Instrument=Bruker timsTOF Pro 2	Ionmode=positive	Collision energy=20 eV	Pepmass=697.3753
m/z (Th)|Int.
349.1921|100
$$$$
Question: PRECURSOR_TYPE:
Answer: [2M+H]+
Question: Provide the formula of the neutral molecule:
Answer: C22H24N2O2
